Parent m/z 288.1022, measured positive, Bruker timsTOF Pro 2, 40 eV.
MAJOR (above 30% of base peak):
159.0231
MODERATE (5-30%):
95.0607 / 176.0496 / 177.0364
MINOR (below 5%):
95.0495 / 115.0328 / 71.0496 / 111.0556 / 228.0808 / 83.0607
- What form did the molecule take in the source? [M+H]+
- Possible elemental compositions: C11H23ClFNS2 (+1.7 ppm), C14H16F3NS (-2.2 ppm), C11H17N3O4S (+3.3 ppm); 35 CHNOPSFCl formulas within 10 ppm
- Formula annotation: C11H17N3O4S
- Index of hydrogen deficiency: 5
- Structure, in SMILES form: Cc1nc(S(=O)(=O)NC2(CC(=O)O)CCC2)cn1C
